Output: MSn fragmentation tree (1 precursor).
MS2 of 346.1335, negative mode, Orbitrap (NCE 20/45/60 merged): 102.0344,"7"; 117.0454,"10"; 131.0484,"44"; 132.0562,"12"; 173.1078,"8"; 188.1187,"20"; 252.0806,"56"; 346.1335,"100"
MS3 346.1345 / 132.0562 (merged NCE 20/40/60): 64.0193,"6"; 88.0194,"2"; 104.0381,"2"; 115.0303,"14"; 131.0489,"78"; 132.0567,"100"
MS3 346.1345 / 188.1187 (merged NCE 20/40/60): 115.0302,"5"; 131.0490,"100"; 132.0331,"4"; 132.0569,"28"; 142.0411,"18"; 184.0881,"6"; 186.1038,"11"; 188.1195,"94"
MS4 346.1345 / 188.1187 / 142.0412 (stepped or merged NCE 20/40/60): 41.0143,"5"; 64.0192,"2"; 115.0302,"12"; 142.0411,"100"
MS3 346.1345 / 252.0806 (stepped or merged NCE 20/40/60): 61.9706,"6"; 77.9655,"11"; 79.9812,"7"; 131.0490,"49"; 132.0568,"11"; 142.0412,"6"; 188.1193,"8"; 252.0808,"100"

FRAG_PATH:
C16H20N5O2S-, minus C5H6N2 gives C11H14N3O2S-
What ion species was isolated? [M-H]-. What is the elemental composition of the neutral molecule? C16H21N5O2S. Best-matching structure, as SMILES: CCCCNc1cc(C#N)ccc1S(=O)(=O)NCCc1cn[nH]c1.
